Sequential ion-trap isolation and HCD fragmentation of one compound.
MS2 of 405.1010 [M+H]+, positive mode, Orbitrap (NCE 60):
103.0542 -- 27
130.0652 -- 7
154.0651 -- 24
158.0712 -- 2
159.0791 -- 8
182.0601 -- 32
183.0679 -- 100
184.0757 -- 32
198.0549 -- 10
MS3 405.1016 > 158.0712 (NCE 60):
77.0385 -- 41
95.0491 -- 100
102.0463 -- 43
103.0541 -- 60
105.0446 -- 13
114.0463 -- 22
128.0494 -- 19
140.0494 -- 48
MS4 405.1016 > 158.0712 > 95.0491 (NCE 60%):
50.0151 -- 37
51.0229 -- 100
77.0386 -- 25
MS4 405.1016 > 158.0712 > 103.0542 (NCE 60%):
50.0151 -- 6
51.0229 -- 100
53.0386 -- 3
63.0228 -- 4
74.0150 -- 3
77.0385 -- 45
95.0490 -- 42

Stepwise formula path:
C21H17N4O3S+ -(C12H9NO3S)-> C9H8N3+ -(CHN3)-> C8H7+
- Proposed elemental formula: C21H16N4O3S
- Suggested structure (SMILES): CN1C(=O)c2cccc3c(S(=O)(=O)Nc4cc(-c5ccccc5)[nH]n4)ccc1c23
